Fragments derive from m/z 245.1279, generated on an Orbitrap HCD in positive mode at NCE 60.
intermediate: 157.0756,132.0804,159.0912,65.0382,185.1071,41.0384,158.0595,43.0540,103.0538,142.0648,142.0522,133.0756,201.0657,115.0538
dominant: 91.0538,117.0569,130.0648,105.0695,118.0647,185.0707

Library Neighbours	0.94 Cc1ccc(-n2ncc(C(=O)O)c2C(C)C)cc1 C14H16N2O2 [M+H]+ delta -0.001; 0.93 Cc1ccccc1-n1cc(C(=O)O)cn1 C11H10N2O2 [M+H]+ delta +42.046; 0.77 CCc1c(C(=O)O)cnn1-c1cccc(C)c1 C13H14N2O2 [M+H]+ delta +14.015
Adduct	[M+H]+
Neutral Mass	244.1212
Candidate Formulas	C9H17ClN6 (+1.2 ppm), C14H16N2O2 (-2.3 ppm), C9H16F4N2O (+3.1 ppm); 6 CHNOPSFCl formulas within 5 ppm
Formula	C14H16N2O2
Fragments	185.0707 C11H9N2O+, 157.0756 C10H9N2+, 91.0538 C7H7+
Groups	carboxylic acid, benzene ring, pyrazole
Smiles	Cc1ccccc1-n1ncc(C(=O)O)c1C(C)C
Name	1-(2-methylphenyl)-5-(propan-2-yl)-1H-pyrazole-4-carboxylic acid
